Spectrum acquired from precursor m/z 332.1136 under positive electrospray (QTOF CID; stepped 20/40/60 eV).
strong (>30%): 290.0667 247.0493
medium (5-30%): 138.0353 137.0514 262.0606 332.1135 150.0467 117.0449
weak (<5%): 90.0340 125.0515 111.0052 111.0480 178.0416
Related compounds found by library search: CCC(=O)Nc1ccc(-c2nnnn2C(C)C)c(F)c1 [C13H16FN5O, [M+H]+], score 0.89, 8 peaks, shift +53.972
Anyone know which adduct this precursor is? [M+H]+
Based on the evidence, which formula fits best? C13H13F4N5O
Identify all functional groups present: amide; benzene ring; trifluoromethyl; aryl fluoride
Can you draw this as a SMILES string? c1(-c2ccc(NC(=O)CC(F)(F)F)cc2F)nnnn1C(C)C
